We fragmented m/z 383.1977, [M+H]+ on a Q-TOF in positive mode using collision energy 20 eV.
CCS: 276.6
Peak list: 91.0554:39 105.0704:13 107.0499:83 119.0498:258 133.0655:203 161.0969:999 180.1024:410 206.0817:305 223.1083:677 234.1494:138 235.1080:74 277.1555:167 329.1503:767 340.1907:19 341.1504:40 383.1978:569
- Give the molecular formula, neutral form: C22H26N2O4
- Identify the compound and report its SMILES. C1CC1COc1ccccc1CNC(=O)N1CCOC(c2cccc(O)c2)C1
